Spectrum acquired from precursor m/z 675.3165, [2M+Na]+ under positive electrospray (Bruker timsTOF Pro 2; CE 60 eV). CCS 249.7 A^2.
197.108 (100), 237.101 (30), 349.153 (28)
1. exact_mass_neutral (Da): 326.1630
2. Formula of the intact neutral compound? C19H22N2O3
3. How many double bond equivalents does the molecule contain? 10
4. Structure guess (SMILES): c1ccccc1-n1nc(COC(=O)C2(O)CCCC2)c2c1CCC2
